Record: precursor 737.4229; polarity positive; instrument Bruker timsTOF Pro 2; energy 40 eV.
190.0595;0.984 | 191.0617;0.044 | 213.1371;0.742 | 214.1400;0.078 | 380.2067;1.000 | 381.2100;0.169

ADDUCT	[2M+Na]+
FORMULA	C19H27N5O2
FRAGMENTS	380.2067 C19H27N5NaO2+, 213.1371 C12H18N2Na+, 190.0595 C7H9N3NaO2+
SMILES	COCCn1ccc(NC(=O)N(C)C2CCCN(c3ccccc3)C2)n1
NAME	3-[1-(2-methoxyethyl)-1H-pyrazol-3-yl]-1-methyl-1-(1-phenylpiperidin-3-yl)urea
